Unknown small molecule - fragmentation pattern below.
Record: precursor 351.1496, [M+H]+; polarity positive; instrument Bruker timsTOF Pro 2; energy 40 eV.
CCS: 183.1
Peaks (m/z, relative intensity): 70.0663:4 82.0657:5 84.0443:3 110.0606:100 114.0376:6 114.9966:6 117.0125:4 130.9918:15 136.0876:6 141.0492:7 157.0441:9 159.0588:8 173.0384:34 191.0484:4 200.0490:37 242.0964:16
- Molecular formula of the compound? C16H22N4O3S
- Annotated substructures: sulfonamide, pyridine, pyrrolidine, imidazole
- Putative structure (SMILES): Cc1ncccc1OC1CCN(S(=O)(=O)c2cn(C(C)C)cn2)C1
- Which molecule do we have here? 2-methyl-3-[(1-{[1-(propan-2-yl)-1H-imidazol-4-yl]sulfonyl}pyrrolidin-3-yl)oxy]pyridine
